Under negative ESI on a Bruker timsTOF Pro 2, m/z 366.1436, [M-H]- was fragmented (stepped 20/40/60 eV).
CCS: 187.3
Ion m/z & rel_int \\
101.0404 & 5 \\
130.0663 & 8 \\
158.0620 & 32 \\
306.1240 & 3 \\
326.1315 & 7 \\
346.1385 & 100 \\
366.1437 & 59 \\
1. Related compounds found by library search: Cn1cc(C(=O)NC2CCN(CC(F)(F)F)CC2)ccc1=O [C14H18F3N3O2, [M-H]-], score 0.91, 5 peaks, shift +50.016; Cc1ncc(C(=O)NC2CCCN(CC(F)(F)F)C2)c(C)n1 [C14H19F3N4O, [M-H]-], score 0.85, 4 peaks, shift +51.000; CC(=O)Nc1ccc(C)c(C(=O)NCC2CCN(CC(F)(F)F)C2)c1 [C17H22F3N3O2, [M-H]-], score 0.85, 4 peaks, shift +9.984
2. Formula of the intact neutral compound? C18H20F3N3O2
3. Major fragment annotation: 346.1385 C18H18F2N3O2-, 326.1315 C18H17FN3O2-, 130.0663 C9H8N-
4. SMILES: Cn1cc(C(=O)NC2CCCN(CC(F)(F)F)C2)c2ccccc2c1=O
